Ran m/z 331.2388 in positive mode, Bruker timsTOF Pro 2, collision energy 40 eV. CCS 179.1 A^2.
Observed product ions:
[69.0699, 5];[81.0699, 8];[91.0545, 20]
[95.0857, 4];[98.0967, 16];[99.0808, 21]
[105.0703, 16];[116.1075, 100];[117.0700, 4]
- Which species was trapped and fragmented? [M+H]+
- Best-matching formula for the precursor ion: C20H31N2O2+
- What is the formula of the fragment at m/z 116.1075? C6H14NO+
- Which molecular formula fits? C20H30N2O2
- Degrees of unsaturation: 7
- Tentative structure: CC(NC(=O)NCCC1CCOC1)C1(c2ccccc2)CCCC1
